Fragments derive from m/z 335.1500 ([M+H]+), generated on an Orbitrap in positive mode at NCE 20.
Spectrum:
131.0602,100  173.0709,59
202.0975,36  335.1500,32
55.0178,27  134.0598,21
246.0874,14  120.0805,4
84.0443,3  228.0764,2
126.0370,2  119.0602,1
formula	C19H18N4O2
smiles	Cc1ccccc1NC(=O)N1CC(c2nc(-c3ccccc3)no2)C1
